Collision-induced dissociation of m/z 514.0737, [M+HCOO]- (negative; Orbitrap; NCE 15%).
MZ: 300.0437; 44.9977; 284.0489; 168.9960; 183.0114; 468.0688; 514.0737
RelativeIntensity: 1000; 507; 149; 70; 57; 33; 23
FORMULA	C22H19N3O5S2
FRAGMENTS	300.0437 C14H10N3O3S-; 284.0489 C14H10N3O2S-; 168.9960 C7H5O3S-
CLASS	Benzimidazoles
SMILES	COc1cc2ncn(-c3cc(OCc4ccccc4S(C)(=O)=O)c(C#N)s3)c2cc1OC
